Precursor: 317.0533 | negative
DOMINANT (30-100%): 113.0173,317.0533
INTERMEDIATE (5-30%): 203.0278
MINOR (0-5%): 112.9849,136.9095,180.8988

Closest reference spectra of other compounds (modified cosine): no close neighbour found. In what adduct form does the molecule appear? [M-H]-. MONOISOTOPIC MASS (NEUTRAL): 318.0609. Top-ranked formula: C14H14N4OS2. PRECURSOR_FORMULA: C14H13N4OS2-. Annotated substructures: amide, benzene ring, thiazole. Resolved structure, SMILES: Cc1csc(NC(=O)CN(C)c2nc3ccccc3s2)n1. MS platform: Orbitrap ID-X. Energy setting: 20% (normalized).
